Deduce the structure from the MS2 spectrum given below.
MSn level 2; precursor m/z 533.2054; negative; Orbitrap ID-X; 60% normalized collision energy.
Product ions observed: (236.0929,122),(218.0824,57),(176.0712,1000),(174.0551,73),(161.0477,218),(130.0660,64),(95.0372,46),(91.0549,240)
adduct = [M+Cl]-
formula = C27H34N2O7
smiles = CCOC(=O)C(CCc1ccccc1)NC(C)C(=O)N1Cc2cc(OC)c(OC)cc2CC1C(=O)O
name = Moexipril
